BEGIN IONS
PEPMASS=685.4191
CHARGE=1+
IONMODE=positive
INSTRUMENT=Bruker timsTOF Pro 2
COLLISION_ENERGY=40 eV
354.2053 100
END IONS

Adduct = [2M+Na]+
Formula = C20H29NO3
Precursor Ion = C40H58N2NaO6+
